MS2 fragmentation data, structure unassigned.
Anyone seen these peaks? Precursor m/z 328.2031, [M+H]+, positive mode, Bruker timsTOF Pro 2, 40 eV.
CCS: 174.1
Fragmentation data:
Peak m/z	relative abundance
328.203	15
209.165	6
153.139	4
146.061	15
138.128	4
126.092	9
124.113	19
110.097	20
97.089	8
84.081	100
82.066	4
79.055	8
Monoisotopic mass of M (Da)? 327.1947
Main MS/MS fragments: 146.061 C9H8NO+, 126.092 C7H12NO+, 124.113 C8H14N+, 110.097 C7H12N+, 84.081 C5H10N+
Give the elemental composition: C19H25N3O2
Can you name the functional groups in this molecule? amide; tertiary amine; nitrile; benzene ring; pyrrolidine
What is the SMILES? CC(Oc1cccc(C#N)c1)C(=O)N1CCCC1C1CCCN1C
